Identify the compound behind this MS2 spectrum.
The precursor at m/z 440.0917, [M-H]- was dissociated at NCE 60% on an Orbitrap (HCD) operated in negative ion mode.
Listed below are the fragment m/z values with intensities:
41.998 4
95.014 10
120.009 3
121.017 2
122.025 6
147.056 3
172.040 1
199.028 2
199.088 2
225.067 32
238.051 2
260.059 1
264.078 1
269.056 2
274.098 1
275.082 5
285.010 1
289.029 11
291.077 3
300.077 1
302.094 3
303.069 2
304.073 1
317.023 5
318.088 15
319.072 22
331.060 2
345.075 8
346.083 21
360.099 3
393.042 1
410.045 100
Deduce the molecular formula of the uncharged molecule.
C21H19N3O6S
Structure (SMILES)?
COc1ccc(OC)c(NS(=O)(=O)c2ccc3c(c2)C(=O)N(C)c2ncccc2O3)c1
